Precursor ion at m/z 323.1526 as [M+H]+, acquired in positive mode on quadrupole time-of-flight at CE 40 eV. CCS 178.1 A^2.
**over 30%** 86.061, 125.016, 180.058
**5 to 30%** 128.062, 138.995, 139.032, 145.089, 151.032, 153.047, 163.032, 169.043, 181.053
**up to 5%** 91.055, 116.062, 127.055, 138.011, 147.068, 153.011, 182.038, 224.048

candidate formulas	C10H23ClN8S (-0.5 ppm), C17H23ClN2O2 (+1.6 ppm), C13H19ClN8 (+9.9 ppm); 39 CHNOPSFCl formulas within 10 ppm
formula	C17H23ClN2O2
diagnostic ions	125.016 = chlorobenzyl
rdbe	7
smiles	CC1(C)CC(NC(=O)N2CCC(O)C2c2ccc(Cl)cc2)C1
name	rac-(2R,3R)-2-(4-chlorophenyl)-N-(3,3-dimethylcyclobutyl)-3-hydroxypyrrolidine-1-carboxamide
